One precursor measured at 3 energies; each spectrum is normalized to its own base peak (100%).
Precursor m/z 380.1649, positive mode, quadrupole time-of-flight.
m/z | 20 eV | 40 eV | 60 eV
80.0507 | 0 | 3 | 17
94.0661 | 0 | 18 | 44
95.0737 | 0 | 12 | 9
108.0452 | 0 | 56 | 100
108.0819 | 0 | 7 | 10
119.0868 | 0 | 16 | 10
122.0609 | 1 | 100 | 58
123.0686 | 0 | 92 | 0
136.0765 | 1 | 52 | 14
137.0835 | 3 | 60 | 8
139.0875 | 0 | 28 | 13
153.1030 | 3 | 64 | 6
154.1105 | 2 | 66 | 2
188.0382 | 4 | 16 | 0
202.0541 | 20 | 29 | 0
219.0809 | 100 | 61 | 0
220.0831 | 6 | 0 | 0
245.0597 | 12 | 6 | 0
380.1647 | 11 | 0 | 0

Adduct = [M+H]+
Fragments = 202.0541 C8H12NO3S+; 188.0382 C7H10NO3S+; 154.1105 C8H14N2O+; 153.1030 C8H13N2O+; 139.0875 C7H11N2O+; 137.0835 C8H11NO+; 136.0765 C8H10NO+; 123.0686 C7H9NO+
Formula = C18H25N3O4S
Smiles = CNC(=O)C1CCS(=O)(=O)C12CN(C(=O)NCCc1cccc(C)c1)C2
